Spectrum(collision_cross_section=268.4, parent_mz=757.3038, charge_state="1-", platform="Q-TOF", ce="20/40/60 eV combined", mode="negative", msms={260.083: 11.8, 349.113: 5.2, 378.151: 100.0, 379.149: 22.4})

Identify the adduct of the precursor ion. [2M-H]-. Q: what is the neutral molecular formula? C18H25N3O4S. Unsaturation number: 8. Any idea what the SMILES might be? CCOc1ccc2cc(C(=O)N3CCC(CNS(C)(=O)=O)CC3)[nH]c2c1.
